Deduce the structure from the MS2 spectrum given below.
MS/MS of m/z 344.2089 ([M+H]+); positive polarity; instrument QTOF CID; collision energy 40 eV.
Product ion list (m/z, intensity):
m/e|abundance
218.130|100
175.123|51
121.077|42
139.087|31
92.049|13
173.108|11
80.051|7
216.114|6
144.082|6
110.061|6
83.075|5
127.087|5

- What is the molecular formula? C18H25N5O2
- Compound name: 3-[(3,5-dimethyl-1,2-oxazol-4-yl)methyl]-1-{1-[(pyridin-2-yl)methyl]piperidin-4-yl}urea
- Candidate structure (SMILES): c1ccc(CN2CCC(NC(=O)NCc3c(C)noc3C)CC2)nc1
